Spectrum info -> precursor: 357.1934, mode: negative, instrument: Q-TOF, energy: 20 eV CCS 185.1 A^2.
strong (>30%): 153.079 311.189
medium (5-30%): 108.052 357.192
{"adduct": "[M+HCOO]-", "candidate_formulas": "C10H26ClFN8 (-0.3 ppm), C18H24N4O (+0.6 ppm), C14H29FO6 (+1.2 ppm), C15H25FN4O2 (-3.1 ppm); 21 CHNOPSFCl formulas within 10 ppm", "formula": "C18H24N4O", "fragments": "311.189 C18H23N4O-; 153.079 C6H9N4O-", "smiles": "Cn1nccc1CNC(=O)NC1(Cc2ccccc2)CCCC1"}
